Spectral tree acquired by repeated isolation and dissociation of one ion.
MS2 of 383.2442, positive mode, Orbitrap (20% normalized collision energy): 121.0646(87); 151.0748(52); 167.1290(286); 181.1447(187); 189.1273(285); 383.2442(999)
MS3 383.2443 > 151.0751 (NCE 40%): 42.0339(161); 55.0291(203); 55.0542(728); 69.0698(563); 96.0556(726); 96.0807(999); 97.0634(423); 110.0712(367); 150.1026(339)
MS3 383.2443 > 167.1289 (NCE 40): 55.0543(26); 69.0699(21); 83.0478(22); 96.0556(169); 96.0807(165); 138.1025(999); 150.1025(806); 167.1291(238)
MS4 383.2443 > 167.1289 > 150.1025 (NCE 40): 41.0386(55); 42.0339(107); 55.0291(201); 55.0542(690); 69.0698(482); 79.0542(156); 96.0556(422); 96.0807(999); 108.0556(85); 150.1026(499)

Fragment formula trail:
C22H31N4O2+ -(C14H16O2)-> C8H15N4+ -(H3N)-> C8H12N3+
Q: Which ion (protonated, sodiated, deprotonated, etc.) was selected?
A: [M+H]+
Q: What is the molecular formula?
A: C22H30N4O2
Q: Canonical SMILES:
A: COc1ccccc1C1(C(=O)NCc2nnc3n2CCCCC3)CCCCC1
